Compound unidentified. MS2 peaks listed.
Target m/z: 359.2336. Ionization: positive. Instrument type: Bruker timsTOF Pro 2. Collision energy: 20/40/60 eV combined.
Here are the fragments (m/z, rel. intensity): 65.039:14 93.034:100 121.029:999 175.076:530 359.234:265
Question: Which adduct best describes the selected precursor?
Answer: [M+H]+
Question: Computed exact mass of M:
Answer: 358.2256
Question: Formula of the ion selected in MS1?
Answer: C21H31N2O3+
Question: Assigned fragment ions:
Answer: 175.076 C11H11O2+; 121.029 C7H5O2+; 93.034 C6H5O+
Question: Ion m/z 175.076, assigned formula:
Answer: C11H11O2+
Question: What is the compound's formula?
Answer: C21H30N2O3
Question: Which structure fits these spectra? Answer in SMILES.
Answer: CC1CN(C2CCOCC2)CCN1C(=O)c1ccc(OCC2CC2)cc1
